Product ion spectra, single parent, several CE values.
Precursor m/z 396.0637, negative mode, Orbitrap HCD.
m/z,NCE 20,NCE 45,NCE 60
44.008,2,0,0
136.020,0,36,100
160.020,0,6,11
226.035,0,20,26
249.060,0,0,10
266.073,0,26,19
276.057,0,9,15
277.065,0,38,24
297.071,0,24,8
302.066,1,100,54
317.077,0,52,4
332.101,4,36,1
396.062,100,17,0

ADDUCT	[M-H]-
FORMULA	C17H14F3N3O3S
CLASS	Pyrazoles
SMILES	COc1ccc(-c2cc(C(F)F)nn2-c2ccc(S(N)(=O)=O)cc2)cc1F
NAME	Deracoxib
